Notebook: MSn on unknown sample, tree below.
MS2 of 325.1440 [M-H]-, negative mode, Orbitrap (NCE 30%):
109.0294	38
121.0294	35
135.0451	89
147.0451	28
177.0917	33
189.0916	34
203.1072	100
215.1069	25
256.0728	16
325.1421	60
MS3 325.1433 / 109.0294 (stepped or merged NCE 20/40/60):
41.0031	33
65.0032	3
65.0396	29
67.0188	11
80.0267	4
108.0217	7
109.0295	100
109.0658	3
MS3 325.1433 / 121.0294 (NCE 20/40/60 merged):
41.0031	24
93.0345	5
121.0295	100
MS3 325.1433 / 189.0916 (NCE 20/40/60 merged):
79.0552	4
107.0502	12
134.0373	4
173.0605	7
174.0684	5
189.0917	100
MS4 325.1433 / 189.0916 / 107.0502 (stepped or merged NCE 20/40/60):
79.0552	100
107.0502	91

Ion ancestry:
C20H21O4-, minus C14H16O2 gives C6H5O2-
C20H21O4-, minus C13H16O2 gives C7H5O2-
C20H21O4-, minus C8H8O2 gives C12H13O2-, minus C5H6O gives C7H7O-
Which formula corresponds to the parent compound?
C20H22O4
How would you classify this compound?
Isoflavonoids / Isoflavans
Identify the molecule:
Preglabridin
Q: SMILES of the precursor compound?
CC(C)=CCc1c(O)ccc2c1OCC(c1ccc(O)cc1O)C2
